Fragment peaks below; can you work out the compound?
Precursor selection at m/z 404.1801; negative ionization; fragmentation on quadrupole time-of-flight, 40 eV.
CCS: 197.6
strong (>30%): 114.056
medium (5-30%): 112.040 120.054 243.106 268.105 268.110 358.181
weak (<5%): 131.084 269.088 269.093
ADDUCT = [M+HCOO]-
FORMULA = C17H24F3N3O2
SMILES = CCC(CO)NC(=O)NC1CCN(Cc2ccc(C(F)(F)F)cc2)C1
NAME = 3-[(2R)-1-hydroxybutan-2-yl]-1-(1-{[4-(trifluoromethyl)phenyl]methyl}pyrrolidin-3-yl)urea
